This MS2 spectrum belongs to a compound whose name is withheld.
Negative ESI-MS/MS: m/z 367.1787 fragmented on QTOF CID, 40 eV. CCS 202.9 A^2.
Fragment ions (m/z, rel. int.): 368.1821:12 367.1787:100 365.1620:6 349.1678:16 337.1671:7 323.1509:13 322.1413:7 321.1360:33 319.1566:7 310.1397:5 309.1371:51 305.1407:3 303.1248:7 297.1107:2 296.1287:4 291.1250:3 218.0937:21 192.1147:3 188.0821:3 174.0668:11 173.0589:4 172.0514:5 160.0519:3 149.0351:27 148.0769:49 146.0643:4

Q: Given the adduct [M-H]-, what is the neutral mass? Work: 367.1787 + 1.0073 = 368.1860 Da.
Q: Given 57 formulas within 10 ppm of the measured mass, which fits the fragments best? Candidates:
C20H24N4O3 +3.1 ppm, 91%
C16H28F3N2O2P +5.2 ppm, 91%
C15H25ClN8O +5.4 ppm, 91%
C14H25N8O2P +5.9 ppm, 92%
Rather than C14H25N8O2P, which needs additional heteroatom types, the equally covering C20H24N4O3 is selected (+3.1 ppm, RDBE 11).
Product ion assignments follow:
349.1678 C20H21N4O2-, loss of water (H2O)
323.1509 C18H19N4O2-, loss of C2H4O
321.1360 C18H17N4O2-, loss of C2H6O
309.1371 C17H17N4O2-, loss of C3H6O
218.0937 C11H12N3O2-, loss of C9H11NO
174.0668 C9H8N3O-, loss of C11H15NO2
148.0769 C9H10NO-, loss of C11H13N3O2
We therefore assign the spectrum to Cc1nc(N2CCOCC2)ccc1NC(=O)c1cccc(C(=O)N(C)C)c1, a compound of formula C20H24N4O3.
